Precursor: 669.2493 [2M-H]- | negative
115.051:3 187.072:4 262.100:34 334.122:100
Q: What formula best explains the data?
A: C16H18FN3O4
Q: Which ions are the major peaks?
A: 187.072 C7H11N2O4-; 115.051 C4H7N2O2-
Q: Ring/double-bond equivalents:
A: 9
Q: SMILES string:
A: CC(=O)NC(Cc1c[nH]c2cc(F)ccc12)C(=O)NCCC(=O)O
Q: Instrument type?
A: Bruker timsTOF Pro 2
Q: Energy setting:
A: 40 eV
Q: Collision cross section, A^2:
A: 238.1
